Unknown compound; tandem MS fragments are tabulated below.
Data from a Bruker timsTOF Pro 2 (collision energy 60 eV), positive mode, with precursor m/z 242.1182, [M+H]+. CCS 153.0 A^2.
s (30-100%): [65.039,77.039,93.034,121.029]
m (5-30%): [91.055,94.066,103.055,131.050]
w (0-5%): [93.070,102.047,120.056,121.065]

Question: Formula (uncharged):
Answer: C15H15NO2
Question: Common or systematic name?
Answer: 2-ethoxy-N-phenylbenzamide
Question: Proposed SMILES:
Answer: CCOc1ccccc1C(=O)Nc1ccccc1
